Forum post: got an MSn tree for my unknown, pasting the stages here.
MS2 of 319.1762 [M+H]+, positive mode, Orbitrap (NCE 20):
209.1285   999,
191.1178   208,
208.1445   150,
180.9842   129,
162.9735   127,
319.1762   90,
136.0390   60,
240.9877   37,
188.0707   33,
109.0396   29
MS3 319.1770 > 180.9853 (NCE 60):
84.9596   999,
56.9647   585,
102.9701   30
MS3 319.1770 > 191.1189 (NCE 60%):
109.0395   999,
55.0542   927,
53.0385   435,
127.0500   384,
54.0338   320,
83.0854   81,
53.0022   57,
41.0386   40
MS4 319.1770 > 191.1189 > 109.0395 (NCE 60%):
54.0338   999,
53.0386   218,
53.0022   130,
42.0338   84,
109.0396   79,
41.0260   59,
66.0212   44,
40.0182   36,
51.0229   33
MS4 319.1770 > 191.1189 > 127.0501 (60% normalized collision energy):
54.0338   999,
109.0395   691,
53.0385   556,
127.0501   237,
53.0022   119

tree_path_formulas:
C16H23N4O3+ -(C5H8N2O2)-> C11H15N2O+ -(C6H10)-> C5H5N2O+
1. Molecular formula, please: C16H22N4O3
2. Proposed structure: Cc1cc(C(=O)NC2CCC(=O)NC2=O)nn1C1CCCCC1
